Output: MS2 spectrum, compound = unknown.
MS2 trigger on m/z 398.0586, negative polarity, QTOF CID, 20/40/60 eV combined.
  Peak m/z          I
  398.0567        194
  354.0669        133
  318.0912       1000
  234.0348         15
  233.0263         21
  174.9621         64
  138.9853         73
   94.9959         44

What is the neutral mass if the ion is [M-H]-? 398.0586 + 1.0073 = 399.0659 Da.
Only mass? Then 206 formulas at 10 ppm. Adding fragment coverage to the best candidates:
C15H15F5NO4P 0.0 ppm, 100%
C14H12ClF2N7O3 +0.1 ppm, 100%
C13H12F2N7O4P +0.6 ppm, 100%
C16H18ClN3O5S +0.8 ppm, 100%
Fragment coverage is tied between C16H18ClN3O5S and C15H15F5NO4P; the assignment is C16H18ClN3O5S (+0.8 ppm, RDBE 9).
MS2 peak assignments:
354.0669 C15H17ClN3O3S-, loss of carbon dioxide (CO2)
318.0912 C15H16N3O3S-, loss of CHClO2
174.9621 C6H4ClO2S-, loss of C10H13N3O3
138.9853 C6H3O2S-, loss of C10H14ClN3O3
Substructures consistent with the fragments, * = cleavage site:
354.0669 *c1ccc(S(=O)(=O)Nc2cnn(C3CCOCC3)c2C)cc1Cl
318.0912 *c1ccc(S(=O)(=O)Nc2cnn(C3CCOCC3)c2C)cc1*
174.9621 *c1ccc(S(*)(=O)=O)cc1Cl
Here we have 2-chloro-4-{[5-methyl-1-(oxan-4-yl)-1H-pyrazol-4-yl]sulfamoyl}benzoic acid, C16H18ClN3O5S, whose SMILES is c1(S(=O)(=O)Nc2cnn(C3CCOCC3)c2C)ccc(C(=O)O)c(Cl)c1.
